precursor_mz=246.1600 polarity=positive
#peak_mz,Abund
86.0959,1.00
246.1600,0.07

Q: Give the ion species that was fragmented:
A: [M+H]+
Q: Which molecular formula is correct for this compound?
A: C14H19N3O
Q: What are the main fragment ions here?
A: 86.0959 C5H12N+
Q: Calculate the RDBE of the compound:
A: 7
Q: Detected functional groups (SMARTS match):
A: tertiary amine, benzene ring
Q: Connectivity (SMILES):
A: CCN(CC)CCc1nc(-c2ccccc2)no1
Q: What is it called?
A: Oxolamine
Q: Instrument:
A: Orbitrap ID-X
Q: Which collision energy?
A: NCE 15
